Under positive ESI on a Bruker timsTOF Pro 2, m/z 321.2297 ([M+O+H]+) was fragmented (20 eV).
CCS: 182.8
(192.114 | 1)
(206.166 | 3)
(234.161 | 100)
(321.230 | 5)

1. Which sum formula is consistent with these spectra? C17H28N4O
2. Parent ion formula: C17H29N4O2+
3. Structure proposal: CCCN(CCN1CCCC1)C(=O)c1cc(CC)nnc1C
